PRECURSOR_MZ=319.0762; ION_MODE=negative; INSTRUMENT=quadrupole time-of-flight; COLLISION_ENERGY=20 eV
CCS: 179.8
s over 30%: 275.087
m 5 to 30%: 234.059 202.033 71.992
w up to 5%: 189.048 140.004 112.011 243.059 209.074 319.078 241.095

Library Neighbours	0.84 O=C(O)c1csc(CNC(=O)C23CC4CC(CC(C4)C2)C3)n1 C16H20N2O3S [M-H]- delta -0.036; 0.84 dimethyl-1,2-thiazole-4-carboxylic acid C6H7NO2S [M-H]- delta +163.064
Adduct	[M-H]-
Formula	C15H16N2O4S
Smiles	COC(C)(C(=O)NCc1nc(C(=O)O)cs1)c1ccccc1
